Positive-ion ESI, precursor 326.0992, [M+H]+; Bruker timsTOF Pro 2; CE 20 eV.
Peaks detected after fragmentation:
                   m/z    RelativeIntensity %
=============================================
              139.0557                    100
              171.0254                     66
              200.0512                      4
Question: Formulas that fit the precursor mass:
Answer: C16H14F3NO3 (-2.0 ppm), C10H20Cl2F3N3O (-5.0 ppm), C10H19N3O7S (-7.5 ppm); 66 CHNOPSFCl formulas within 10 ppm
Question: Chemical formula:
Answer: C16H14F3NO3
Question: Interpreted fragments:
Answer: 171.0254 C8H5F2O2+, 139.0557 C8H8FO+
Question: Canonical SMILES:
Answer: FC(F)Oc1ccccc1C(=O)NCc1ccc(OC)cc1F
Question: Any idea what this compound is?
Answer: 2-(difluoromethoxy)-N-[(2-fluoro-4-methoxyphenyl)methyl]benzamide
